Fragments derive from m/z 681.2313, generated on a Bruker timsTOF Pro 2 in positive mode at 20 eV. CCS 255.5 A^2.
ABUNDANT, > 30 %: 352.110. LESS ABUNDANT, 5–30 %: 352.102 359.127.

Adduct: [2M+Na]+
Formula: C17H19N3O2S
Precursor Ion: C34H38N6NaO4S2+
